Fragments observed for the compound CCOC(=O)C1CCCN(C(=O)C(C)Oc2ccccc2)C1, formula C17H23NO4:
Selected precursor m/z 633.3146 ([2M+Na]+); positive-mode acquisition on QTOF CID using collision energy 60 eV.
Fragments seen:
> 30 %: [178.084 [C8H13NNaO2+] 328.153 [C17H23NNaO4+]]
5–30 %: [162.088 [C8H13NNaO+] 179.094 [C10H13NO2+] 234.112 [C13H16NO3+] 236.123]
≤ 5 %: [143.047 [C8H8NaO+]]
